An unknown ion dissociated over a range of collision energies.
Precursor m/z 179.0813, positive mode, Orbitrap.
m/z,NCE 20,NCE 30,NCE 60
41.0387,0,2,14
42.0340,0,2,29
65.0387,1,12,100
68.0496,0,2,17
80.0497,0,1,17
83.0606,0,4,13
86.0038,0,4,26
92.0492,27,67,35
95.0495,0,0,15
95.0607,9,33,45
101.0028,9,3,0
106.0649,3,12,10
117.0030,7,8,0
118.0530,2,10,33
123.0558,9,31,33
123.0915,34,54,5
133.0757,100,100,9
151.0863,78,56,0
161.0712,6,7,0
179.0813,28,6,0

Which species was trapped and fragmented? [M+H-H2O]+
Which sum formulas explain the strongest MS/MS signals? 151.0863 C8H11N2O+; 133.0757 C8H9N2+; 123.0915 C7H11N2+; 123.0558 C6H7N2O+; 118.0530 C7H6N2+; 106.0649 C7H8N+; 95.0607 C5H7N2+; 92.0492 C6H6N+
Assigned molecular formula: C9H12N2O3
Compound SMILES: Cn1cc(C(=O)O)c(C2CCOC2)n1
